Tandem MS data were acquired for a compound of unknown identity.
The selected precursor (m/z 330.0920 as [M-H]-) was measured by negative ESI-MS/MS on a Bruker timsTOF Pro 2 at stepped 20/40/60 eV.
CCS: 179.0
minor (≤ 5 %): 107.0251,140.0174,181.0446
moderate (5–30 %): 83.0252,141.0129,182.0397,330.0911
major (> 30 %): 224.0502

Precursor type [M-H]-; M(neutral) = 330.0920 + 1.0073 = 331.0993 Da.
Formula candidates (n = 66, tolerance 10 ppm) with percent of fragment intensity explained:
C16H17N3O3S +0.6 ppm, 100%
C9H17N9OS2 -1.4 ppm, 100%
C13H18FN3O4S -2.8 ppm, 100%
Coverage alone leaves C16H17N3O3S and C9H17N9OS2 tied. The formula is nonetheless C16H17N3O3S (+0.6 ppm, RDBE 10).
Interpretation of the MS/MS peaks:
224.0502 C9H10N3O2S-, loss of C7H6O
182.0397 C7H8N3OS-, loss of C9H8O2
141.0129 C5H5N2OS-, loss of C11H11NO2
Interpreted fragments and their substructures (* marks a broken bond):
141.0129 *c1csc(NC(C)=O)n1
Assigned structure CC(=O)Nc1nc(C(=O)N2Cc3ccccc3OCC2C)cs1; molecular formula C16H17N3O3S.
